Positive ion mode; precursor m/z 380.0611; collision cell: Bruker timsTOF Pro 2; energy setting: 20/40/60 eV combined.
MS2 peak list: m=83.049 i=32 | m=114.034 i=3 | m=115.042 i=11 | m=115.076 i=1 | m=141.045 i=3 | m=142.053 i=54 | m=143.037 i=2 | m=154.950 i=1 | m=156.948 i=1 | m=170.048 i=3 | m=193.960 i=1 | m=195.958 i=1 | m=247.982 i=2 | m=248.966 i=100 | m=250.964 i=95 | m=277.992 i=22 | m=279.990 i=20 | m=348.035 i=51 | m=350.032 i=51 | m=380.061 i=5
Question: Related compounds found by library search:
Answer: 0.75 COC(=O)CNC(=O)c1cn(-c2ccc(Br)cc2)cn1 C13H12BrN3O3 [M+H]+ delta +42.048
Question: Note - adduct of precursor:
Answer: [M+H]+
Question: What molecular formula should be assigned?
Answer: C16H18BrN3O3
Question: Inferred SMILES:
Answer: CCC(CNC(=O)c1ccn(-c2ccc(Br)cc2)n1)C(=O)OC
